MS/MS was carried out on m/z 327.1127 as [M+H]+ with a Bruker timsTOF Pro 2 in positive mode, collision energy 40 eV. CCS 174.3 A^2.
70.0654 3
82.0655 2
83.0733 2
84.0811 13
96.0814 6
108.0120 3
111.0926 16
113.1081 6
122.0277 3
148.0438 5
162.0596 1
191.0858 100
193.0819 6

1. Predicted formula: C13H18N4O4S
2. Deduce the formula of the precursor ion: C13H19N4O4S+
3. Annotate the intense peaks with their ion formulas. 191.0858 C7H15N2O2S+, 148.0438 C5H10NO2S+, 113.1081 C6H13N2+, 111.0926 C6H11N2+, 108.0120 C2H6NO2S+, 96.0814 C6H10N+, 84.0811 C5H10N+, 70.0654 C4H8N+
4. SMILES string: CS(=O)(=O)NC1CCCN(Cc2nc(-c3ccco3)no2)C1
